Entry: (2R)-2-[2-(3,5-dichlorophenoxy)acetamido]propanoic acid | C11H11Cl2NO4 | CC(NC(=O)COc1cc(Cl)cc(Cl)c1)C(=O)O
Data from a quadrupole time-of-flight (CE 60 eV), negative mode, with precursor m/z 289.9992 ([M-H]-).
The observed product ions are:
strong (>30%): 89.004 [C6HO-] 124.980 [C6H2ClO-] 160.956 [C6H3Cl2O-]
medium (5-30%): 88.041 [C3H6NO2-]
